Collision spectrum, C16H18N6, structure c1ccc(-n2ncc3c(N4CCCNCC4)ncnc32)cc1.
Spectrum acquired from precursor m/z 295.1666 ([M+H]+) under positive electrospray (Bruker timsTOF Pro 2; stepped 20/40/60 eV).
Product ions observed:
(295.167) 100 <C16H19N6+> / (252.125) 54 <C14H14N5+> / (224.093) 31 <C12H10N5+> / (238.109) 25 <C13H12N5+>
(197.082) 16 <C11H9N4+> / (168.056) 11 / (225.101) 8 <C12H11N5+> / (195.067) 6 <C11H7N4+>
(141.046) 5 / (170.072) 4 / (116.050) 4 / (267.136) 4 <C14H15N6+>
(194.071) 4 / (180.056) 4 <C11H6N3+> / (77.039) 3 <C6H5+>
CCS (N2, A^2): 170.1
